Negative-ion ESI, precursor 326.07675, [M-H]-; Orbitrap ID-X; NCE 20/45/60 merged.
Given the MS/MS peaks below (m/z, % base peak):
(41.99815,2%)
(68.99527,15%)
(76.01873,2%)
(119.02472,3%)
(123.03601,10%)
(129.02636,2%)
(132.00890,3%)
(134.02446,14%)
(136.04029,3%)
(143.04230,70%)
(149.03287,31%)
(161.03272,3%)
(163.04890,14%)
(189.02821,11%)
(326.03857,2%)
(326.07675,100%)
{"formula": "C14H12F3N3O3", "smiles": "C(=O)(Cn1nc(C(F)(F)F)cc1C)Nc1ccc2c(c1)OCO2"}
